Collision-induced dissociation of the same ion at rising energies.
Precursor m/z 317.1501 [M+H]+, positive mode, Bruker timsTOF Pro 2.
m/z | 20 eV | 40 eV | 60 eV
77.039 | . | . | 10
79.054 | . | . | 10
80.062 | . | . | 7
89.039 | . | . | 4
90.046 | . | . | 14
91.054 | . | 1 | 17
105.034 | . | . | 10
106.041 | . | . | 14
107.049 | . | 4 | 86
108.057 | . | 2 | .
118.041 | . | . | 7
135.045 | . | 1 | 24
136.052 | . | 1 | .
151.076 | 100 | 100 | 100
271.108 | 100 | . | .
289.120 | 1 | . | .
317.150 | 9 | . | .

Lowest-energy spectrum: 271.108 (C15H15N2O3+) on top. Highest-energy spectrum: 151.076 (C9H11O2+) on top.
Based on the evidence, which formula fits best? C17H20N2O4
SMILES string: CCOC(=O)c1ccc(NCc2ccc(OC)c(OC)c2)cn1
Assigned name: ethyl 5-{[(3,4-dimethoxyphenyl)methyl]amino}pyridine-2-carboxylate
